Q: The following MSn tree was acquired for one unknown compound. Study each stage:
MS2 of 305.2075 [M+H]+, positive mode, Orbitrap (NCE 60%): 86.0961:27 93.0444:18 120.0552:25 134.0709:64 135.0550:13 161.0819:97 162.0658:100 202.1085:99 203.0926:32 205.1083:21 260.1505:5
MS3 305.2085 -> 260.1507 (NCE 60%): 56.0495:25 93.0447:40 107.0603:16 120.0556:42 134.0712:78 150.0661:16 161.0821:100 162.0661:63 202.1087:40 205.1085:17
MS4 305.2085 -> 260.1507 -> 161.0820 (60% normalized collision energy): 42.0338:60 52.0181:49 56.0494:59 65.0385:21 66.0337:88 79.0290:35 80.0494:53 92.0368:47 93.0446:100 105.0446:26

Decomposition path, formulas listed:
C15H25N6O+ -(C2H7N)-> C13H18N5O+ -(C5H9NO)-> C8H9N4+
formula	C15H24N6O
name	N-[(2S)-1-(dimethylamino)propan-2-yl]-1,3-dimethyl-5-(2-methyl-1H-imidazol-1-yl)-1H-pyrazole-4-carboxamide
smiles	Cc1nn(C)c(-n2ccnc2C)c1C(=O)NC(C)CN(C)C
